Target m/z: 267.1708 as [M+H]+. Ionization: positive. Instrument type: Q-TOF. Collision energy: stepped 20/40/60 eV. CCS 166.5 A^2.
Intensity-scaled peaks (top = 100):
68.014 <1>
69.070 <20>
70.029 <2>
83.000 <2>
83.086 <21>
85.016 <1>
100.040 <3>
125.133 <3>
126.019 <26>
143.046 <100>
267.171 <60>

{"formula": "C14H22N2O3", "smiles": "COc1cc(C(=O)NCC2(C)CCCCCC2)on1"}
